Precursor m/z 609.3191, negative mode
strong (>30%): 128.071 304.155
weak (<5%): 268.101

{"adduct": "[2M-H]-", "formula": "C17H23NO4", "groups": "carboxylic acid; amide; benzene ring; piperidine", "smiles": "CC(C)Oc1cccc(CC(=O)N2CCC(C(=O)O)CC2)c1", "instrument": "Bruker timsTOF Pro 2", "collision_energy": "40 eV", "ccs": "248.8"}
